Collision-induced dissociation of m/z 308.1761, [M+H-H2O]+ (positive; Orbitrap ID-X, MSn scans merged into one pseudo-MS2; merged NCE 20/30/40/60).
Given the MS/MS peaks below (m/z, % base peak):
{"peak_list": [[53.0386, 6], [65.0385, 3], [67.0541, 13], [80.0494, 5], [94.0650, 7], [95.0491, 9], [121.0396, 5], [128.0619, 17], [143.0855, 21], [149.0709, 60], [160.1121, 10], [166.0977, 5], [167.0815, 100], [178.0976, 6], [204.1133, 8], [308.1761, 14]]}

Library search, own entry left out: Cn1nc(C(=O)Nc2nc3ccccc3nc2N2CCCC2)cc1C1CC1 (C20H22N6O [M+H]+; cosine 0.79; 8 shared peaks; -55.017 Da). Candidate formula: C19H23N3O2. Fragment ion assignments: 160.1121 C11H14N+, 149.0709 C8H9N2O+, 143.0855 C11H11+, 128.0619 C10H8+, 67.0541 C5H7+. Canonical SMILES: C1CCc2c(C(=O)NCC3(C(O)c4ccccc4)CC3)n[nH]c2C1.
